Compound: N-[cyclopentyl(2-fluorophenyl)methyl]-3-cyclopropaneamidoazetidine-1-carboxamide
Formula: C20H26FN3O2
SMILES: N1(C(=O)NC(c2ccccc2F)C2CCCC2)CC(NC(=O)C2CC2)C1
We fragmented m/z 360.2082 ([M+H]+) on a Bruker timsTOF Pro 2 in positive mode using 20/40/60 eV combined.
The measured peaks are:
strong (>30%): 141.1027 109.0452
medium (5-30%): 360.2088 167.0820 177.1075 135.0609 74.0601 124.0761
Collision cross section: 191.3
